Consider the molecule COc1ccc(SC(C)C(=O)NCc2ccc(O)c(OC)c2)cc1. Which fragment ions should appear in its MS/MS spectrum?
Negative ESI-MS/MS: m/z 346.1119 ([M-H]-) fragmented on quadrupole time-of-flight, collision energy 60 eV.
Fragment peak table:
107.0376  6.1 = C6H5NO-
123.9987  100.0 = C6H4OS-
134.0245  13.5 = C7H4NO2-
137.0058  6.9 = C7H5OS-
139.0210  3.4 = C7H7OS-
